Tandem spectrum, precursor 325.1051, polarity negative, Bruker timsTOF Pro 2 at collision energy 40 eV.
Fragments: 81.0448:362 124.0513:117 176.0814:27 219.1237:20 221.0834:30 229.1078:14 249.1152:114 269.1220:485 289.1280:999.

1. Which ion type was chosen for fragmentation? [M+Cl]-
2. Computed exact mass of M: 290.1354
3. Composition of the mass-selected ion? C12H17ClF3N4O-
4. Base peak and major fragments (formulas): 289.1280 C12H16F3N4O-; 269.1220 C12H15F2N4O-; 249.1152 C12H14FN4O-; 124.0513 C5H6N3O-; 81.0448 C4H5N2-
5. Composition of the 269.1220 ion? C12H15F2N4O-
6. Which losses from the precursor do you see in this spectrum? ClH (hydrogen chloride) to 289.1280
7. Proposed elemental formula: C12H17F3N4O
8. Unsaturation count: 5
9. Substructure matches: amide; tertiary amine; piperidine; imidazole; trifluoromethyl
10. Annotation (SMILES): Cc1ncc(C(=O)NC2CCN(CC(F)(F)F)CC2)[nH]1
